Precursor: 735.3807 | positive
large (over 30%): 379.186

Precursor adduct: [2M+Na]+
If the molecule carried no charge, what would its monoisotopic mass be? 356.1961
What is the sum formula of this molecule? C18H24N6O2
Top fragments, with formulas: 379.186 C18H24N6NaO2+
MS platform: Bruker timsTOF Pro 2
Collision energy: stepped 20/40/60 eV
Collision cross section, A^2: 276.2
